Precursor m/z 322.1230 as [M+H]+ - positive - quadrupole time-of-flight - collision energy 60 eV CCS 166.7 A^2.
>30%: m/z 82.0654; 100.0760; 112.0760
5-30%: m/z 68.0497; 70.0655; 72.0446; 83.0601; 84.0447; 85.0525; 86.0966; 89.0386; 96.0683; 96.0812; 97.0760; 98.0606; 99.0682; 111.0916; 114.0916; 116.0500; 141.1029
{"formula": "C15H19N3O3S", "smiles": "C1C2C(CN1S(=O)(=O)c1cccc(C)c1C#N)OCCN2C"}
